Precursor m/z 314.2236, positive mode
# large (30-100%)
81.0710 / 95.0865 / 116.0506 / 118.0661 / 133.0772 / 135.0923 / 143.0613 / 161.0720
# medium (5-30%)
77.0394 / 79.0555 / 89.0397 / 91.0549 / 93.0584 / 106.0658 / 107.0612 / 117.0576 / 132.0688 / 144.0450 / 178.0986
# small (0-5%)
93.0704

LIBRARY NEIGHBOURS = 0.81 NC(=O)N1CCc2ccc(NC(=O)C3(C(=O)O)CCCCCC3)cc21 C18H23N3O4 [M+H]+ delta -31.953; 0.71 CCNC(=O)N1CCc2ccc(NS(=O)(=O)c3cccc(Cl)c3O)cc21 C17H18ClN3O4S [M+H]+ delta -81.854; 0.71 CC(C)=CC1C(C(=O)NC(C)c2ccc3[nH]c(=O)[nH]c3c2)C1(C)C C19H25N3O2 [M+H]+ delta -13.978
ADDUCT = [M+H]+
NEUTRAL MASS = 313.2154
CANDIDATE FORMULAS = C16H28FN3O2 (-0.7 ppm), C11H29ClFN7 (+2.0 ppm), C19H27N3O (+2.9 ppm); 11 CHNOPSFCl formulas within 10 ppm
FORMULA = C19H27N3O
DIAGNOSTIC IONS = 91.0549 = benzyl/tropylium
SMILES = NC(=O)N1CCc2ccc(NC3CCC4(CCCC4)CC3)cc21
INSTRUMENT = Bruker timsTOF Pro 2
COLLISION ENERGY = 60 eV
CCS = 184.7
